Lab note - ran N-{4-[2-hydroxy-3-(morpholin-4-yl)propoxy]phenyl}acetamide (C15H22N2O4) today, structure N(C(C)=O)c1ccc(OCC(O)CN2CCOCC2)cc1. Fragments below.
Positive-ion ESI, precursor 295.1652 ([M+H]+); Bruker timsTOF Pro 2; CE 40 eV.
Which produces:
100.076	100	C5H10NO+
126.092	24	C7H12NO+
122.061	17	C7H8NO+
94.066	16	C6H8N+
144.103	14	C7H14NO2+
128.108	10	C7H14NO+
148.076	9	C9H10NO+
86.060	9	C4H8NO+
120.082	7	C8H10N+
108.045	4	C6H6NO+
112.077	4	C6H10NO+
190.088	4	C11H12NO2+
98.097	4	C6H12N+
77.039	3	C6H5+
114.092	2	C6H12NO+
92.050	2	C6H6N+
70.066	2	C4H8N+
164.071	2	C9H10NO2+
